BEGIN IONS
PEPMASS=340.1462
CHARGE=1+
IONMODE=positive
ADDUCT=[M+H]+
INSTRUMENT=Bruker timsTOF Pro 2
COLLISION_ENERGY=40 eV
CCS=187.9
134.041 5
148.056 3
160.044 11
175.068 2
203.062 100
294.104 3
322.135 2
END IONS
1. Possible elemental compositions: C19H18FN3O2 (+1.8 ppm), C11H17N9O4 (-4.2 ppm), C15H14FN9 (+9.7 ppm); 50 CHNOPSFCl formulas within 10 ppm
2. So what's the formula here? C19H18FN3O2
3. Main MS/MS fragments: 203.062 C11H8FN2O+; 160.044 C9H5FN2+
4. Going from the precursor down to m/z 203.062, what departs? C8H11NO
5. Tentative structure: CCOc1ccc(NC(=O)c2cc(C)n(-c3ccc(F)cc3)n2)cc1
